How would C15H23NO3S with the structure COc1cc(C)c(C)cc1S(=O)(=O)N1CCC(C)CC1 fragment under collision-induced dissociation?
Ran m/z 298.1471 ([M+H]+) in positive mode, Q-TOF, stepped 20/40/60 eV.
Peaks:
less abundant, 5-30%:
103.055 [C8H7+]; 107.086 [C8H11+]; 123.081 [C8H11O+]; 135.081 [C9H11O+]; 151.076
abundant, above 30% of base peak:
77.038 [C6H5+]; 79.054 [C6H7+]; 91.054 [C7H7+]; 98.097 [C6H12N+]; 105.070 [C8H9+]; 199.043 [C9H11O3S+]; 298.148 [C15H24NO3S+]
